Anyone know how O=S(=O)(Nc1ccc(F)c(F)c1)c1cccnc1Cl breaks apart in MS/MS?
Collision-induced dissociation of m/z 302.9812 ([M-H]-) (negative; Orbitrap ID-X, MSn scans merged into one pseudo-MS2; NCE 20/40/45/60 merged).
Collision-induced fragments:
50.0035 3, 60.0004 10 <C5->, 61.0083 9 <C5H->, 86.0036 3 <C6N->, 87.0114 46 <C6HN->, 88.0192 35 <C6H2N->, 89.0033 5, 107.0177 11 <C6H2FN->, 108.0256 9 <C6H3FN->, 109.0095 5, 126.0161 5 <C6H2F2N->, 127.0232 8 <C6H3F2N->, 128.0317 100 <C6H4F2N->, 129.0158 21, 163.0302 7, 183.0363 41, 203.0425 80, 239.0190 68, 267.0044 78 <C11H5F2N2O2S->, 302.9812 65 <C11H6ClF2N2O2S->
